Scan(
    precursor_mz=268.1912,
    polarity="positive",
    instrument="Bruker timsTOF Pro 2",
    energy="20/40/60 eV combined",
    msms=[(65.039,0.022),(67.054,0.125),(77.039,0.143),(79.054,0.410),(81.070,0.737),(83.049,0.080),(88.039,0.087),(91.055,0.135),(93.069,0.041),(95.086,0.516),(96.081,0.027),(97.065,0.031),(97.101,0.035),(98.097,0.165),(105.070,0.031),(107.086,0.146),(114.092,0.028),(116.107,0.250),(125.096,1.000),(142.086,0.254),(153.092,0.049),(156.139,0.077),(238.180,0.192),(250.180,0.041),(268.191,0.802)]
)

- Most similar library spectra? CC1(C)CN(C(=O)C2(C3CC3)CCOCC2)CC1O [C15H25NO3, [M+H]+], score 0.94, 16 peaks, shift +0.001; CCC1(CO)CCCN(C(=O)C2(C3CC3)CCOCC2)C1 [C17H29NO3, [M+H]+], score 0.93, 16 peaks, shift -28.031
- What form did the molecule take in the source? [M+H]+
- Which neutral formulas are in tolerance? C15H25NO3 (+1.8 ppm), C13H27F2NS (+2.6 ppm), C10H26ClN5O (+5.0 ppm), C13H22FN5 (-7.5 ppm), C8H22FN7O2 (+7.6 ppm); 8 CHNOPSFCl formulas within 10 ppm
- Empirical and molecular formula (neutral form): C15H25NO3
- IHD? 4
- Functional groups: amide; alcohol; piperidine
- Connectivity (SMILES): C1CC(C(=O)N2CCCC(CO)C2)(C2CC2)CCO1
